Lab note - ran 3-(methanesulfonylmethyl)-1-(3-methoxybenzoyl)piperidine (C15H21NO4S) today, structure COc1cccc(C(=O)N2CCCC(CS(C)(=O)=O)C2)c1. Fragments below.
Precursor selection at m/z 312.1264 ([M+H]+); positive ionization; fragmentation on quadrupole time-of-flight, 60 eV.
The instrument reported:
big peaks: 77.0392; 92.0261; 107.0495
mid-size peaks: 135.0444; 79.0546; 178.0867
small peaks: 232.1329; 176.0712; 121.0653; 163.0633
Ion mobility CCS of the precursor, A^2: 169.8
